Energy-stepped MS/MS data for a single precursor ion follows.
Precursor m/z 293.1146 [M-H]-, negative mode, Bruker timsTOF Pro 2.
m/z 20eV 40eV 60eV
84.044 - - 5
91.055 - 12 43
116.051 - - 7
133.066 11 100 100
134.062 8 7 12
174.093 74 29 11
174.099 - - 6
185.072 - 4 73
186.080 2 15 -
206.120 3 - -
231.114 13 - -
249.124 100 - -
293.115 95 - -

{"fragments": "249.124 C13H17N2O3-; 231.114 C13H15N2O2-; 186.080 C11H10N2O-; 185.072 C11H9N2O-; 174.093 C11H12NO-; 134.062 C8H8NO-; 91.055 C7H7-", "formula": "C14H18N2O5", "smiles": "COCC(C)(NC(=O)c1ccc(C)c(C(=O)O)c1)C(N)=O"}
